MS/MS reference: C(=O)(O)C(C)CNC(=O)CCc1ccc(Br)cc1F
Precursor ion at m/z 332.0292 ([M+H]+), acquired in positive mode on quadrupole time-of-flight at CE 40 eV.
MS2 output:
low abundance (<5%): 69.034 96.038 102.047 | less abundant (5-30%): 104.071 | abundant (>30%): 86.060 122.053 186.956 200.971
Ion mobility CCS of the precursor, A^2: 161.4
